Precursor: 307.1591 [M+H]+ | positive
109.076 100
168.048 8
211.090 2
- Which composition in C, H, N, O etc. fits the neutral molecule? C15H22N4OS
- Assigned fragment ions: 168.048 C8H10NOS+, 109.076 C6H9N2+
- Structural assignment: Cc1c(CN(C)C(=O)c2csc(C(C)(C)C)n2)cnn1C
- MS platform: Bruker timsTOF Pro 2
- Energy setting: 20/40/60 eV combined
